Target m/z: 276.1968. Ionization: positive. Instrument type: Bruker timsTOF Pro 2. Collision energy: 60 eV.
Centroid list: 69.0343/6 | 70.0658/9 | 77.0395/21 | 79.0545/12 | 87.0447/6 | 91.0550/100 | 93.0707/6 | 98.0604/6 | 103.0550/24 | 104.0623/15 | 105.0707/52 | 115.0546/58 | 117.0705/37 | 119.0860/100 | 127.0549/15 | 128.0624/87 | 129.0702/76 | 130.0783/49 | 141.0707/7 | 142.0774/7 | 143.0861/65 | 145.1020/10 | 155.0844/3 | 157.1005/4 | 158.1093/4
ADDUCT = [M+H]+
NEUTRAL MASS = 275.1885
PRECURSOR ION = C17H26NO2+
FRAGMENTS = 128.0624 C10H8+; 119.0860 C9H11+; 91.0550 C7H7+
DIAGNOSTIC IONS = 91.0550 = benzyl/tropylium; 77.0395 = phenyl
FORMULA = C17H25NO2
RDBE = 6
GROUPS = carboxylic acid; tertiary amine; benzene ring; piperidine
SMILES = Cc1cccc(C2CCCCN2CCCC(=O)O)c1C
